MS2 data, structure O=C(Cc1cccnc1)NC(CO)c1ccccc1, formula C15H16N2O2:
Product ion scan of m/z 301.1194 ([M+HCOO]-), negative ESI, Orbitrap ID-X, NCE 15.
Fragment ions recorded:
44.9981 46 / 225.1033 65 / 255.1138 100
